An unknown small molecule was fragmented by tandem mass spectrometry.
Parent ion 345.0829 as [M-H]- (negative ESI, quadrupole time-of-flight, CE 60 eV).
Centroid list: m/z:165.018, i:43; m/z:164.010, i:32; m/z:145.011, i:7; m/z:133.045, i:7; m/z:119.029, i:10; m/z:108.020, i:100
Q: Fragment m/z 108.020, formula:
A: C4H2N3O-
Q: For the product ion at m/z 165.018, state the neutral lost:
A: C7H8N4O2
Q: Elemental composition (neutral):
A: C16H15FN4O2S
Q: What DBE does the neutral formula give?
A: 11
Q: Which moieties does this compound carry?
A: amide; benzene ring; thiophene; pyrazole; aryl fluoride
Q: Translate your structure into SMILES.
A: Cc1c(C(=O)Nc2ccn(CCC(N)=O)n2)sc2cc(F)ccc12
